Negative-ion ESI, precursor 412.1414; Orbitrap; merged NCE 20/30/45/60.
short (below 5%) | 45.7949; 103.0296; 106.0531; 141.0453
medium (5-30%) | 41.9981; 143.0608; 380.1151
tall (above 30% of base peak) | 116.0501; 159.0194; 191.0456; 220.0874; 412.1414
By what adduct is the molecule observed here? [M-H]-. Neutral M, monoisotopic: 413.1488. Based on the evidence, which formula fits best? C23H19N5O3. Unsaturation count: 17. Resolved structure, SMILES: COC(=O)Nc1ccc(NC(=O)c2cn(-c3ccccc3)nc2-c2cccnc2)cc1.
